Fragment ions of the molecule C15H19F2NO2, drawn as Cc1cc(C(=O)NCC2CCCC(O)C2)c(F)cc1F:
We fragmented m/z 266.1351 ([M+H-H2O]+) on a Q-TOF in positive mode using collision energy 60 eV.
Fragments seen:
67.054:4 77.020:2 77.039:6 81.013:3 95.086:3 101.020:30 107.029:22 127.036:100 155.031:52
